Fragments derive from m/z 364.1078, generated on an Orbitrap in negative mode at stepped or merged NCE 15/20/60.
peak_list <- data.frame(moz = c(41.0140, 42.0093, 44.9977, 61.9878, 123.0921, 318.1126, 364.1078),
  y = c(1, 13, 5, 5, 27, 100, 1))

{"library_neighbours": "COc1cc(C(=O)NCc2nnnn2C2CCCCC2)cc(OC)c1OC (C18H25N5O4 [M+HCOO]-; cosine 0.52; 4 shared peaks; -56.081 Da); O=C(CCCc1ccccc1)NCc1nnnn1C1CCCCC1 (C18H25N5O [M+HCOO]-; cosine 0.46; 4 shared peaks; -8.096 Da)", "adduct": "[M+Cl]-", "candidate_formulas": "C11H25Cl2N5O2 (-0.4 ppm), C15H24NO5P (-2.5 ppm), C17H19N3O4 (+2.6 ppm), C15H21F2N3OS (+3.2 ppm); 22 CHNOPSFCl formulas within 5 ppm", "formula": "C17H19N3O4", "fragments": "123.0921 C7H11N2-", "groups": "lactam, methoxy, urea, benzene ring, furan", "smiles": "COc1cccc(N2CC(NC(=O)NCc3ccco3)CC2=O)c1"}
